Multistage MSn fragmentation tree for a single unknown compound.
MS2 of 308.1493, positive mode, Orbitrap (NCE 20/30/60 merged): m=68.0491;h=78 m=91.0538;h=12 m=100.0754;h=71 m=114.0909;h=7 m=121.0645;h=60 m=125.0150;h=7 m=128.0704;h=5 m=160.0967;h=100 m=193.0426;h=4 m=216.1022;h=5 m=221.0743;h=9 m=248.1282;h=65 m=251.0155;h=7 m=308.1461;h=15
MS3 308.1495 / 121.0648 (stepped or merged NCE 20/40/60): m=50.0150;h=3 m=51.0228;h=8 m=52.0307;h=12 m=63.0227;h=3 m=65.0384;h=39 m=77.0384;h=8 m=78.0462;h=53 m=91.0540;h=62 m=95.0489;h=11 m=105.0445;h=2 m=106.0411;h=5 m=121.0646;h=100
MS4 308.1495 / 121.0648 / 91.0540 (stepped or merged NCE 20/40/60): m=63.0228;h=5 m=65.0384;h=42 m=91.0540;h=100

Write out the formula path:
C16H22NO5+, minus C8H13NO4 gives C8H9O+, minus CH2O gives C7H7+
Ionization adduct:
[M+H]+
Best-fit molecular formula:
C16H21NO5
Tentative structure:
O(C)C(=O)C1CC(OC)CN1C(=O)Cc1cccc(OC)c1
